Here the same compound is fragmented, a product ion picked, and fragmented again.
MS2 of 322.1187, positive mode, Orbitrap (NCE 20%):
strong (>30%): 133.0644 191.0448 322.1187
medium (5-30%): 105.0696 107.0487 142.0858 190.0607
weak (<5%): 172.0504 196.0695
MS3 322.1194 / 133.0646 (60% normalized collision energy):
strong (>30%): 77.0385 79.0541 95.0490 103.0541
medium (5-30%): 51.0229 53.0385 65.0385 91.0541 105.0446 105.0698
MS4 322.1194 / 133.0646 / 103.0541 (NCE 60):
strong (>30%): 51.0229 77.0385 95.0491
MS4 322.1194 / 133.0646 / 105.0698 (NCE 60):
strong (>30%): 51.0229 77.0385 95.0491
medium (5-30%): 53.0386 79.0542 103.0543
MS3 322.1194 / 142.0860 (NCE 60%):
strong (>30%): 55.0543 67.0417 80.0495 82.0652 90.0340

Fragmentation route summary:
C18H16N3O3+, minus C9H7N3O2 gives C9H9O+, minus CH2O gives C8H7+
C18H16N3O3+, minus C9H7N3O2 gives C9H9O+, minus CO gives C8H9+
1. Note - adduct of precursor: [M+H]+
2. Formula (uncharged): C18H15N3O3
3. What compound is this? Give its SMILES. n1[nH]c(=O)c2ccccc2c1C(=O)NC1COc2ccccc2C1
4. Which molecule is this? N-(3,4-dihydro-2H-1-benzopyran-3-yl)-4-oxo-3,4-dihydrophthalazine-1-carboxamide
